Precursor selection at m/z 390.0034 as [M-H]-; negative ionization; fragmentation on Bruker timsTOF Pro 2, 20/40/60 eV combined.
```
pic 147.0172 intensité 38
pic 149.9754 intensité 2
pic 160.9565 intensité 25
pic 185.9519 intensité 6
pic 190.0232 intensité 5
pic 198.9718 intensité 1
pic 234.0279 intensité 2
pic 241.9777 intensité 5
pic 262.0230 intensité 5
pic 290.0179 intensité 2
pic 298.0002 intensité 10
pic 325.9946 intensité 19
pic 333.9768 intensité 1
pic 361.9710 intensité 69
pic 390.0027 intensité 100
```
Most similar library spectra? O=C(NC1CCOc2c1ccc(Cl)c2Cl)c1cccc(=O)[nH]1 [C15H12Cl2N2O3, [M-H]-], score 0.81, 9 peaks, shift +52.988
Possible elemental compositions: C15H10Cl2F3N3O2 (+1.2 ppm), C13H14ClF4NO2S2 (+4.1 ppm), C10H11FN7O3PS2 (+5.2 ppm), C10H15ClNO11P (+9.1 ppm); 197 CHNOPSFCl formulas within 10 ppm
Neutral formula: C15H10Cl2F3N3O2
Proposed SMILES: O=C(NC1CCOc2c1ccc(Cl)c2Cl)c1cnc(C(F)(F)F)nc1
Name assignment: N-(7,8-dichloro-3,4-dihydro-2H-1-benzopyran-4-yl)-2-(trifluoromethyl)pyrimidine-5-carboxamide
